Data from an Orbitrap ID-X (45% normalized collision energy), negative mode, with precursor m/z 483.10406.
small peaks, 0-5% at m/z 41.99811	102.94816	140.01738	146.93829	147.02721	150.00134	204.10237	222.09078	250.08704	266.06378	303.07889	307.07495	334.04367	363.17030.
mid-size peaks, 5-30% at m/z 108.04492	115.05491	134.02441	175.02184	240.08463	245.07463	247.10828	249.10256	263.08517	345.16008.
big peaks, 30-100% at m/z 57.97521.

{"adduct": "[M-H]-", "formula": "C24H24N2O5S2", "smiles": "Cc1ccc(C=C2SC(=S)N(CCCCCC(=O)Nc3ccc(C(=O)O)c(O)c3)C2=O)cc1"}
